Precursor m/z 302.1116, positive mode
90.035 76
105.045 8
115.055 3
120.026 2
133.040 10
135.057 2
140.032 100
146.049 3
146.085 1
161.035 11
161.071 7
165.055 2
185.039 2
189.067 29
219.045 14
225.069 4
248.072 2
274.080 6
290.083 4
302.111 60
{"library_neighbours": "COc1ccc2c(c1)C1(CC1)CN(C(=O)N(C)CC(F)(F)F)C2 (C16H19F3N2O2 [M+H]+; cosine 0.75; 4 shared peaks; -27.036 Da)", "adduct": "[M+H]+", "candidate_formulas": "C8H20FN5O2S2 (+0.3 ppm), C13H14F3N3O2 (+1.7 ppm), C10H24ClN3OS2 (-2.0 ppm), C13H17F2N3OS (-5.7 ppm), C11H13F6N3 (+9.8 ppm); 37 CHNOPSFCl formulas within 10 ppm", "formula": "C13H14F3N3O2", "groups": "amide, benzene ring, imidazole, trifluoromethyl", "smiles": "CCn1c(=O)[nH]c2cc(C(=O)N(C)CC(F)(F)F)ccc21", "name": "1-ethyl-N-methyl-2-oxo-N-(2,2,2-trifluoroethyl)-2,3-dihydro-1H-1,3-benzodiazole-5-carboxamide", "instrument": "Bruker timsTOF Pro 2", "collision_energy": "stepped 20/40/60 eV", "ccs": "165.1"}
